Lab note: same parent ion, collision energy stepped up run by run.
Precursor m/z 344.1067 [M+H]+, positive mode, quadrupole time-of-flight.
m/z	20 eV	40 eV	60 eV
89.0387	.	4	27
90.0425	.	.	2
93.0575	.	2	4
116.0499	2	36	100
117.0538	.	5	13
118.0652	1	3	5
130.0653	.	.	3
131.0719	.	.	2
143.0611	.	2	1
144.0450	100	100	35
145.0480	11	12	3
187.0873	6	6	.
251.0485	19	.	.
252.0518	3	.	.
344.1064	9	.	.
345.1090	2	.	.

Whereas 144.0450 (C9H6NO+) is the most intense fragment under gentle conditions, 116.0499 (C8H6N+) prevails under harsh ones.
Formula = C17H17N3O3S
Smiles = O=C(NCCS(=O)(=O)Nc1ccccc1)c1cc2ccccn2c1
